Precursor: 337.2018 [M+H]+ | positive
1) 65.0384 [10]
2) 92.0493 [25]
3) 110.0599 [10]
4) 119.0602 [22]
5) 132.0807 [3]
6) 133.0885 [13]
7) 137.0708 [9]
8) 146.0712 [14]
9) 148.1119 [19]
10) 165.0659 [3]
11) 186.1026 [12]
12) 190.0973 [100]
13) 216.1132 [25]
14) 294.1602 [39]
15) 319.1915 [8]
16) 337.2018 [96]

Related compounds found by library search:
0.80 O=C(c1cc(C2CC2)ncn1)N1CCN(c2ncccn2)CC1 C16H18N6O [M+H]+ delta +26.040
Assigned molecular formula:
C20H24N4O
Can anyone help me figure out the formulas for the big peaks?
294.1602 C18H20N3O+, 216.1132 C12H14N3O+, 190.0973 C10H12N3O+
Tentative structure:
Cc1ccc(C)c(N2CCN(C(=O)c3cc(C4CC4)ncn3)CC2)c1
Instrument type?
Orbitrap ID-X
CE:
stepped or merged NCE 20/30/60
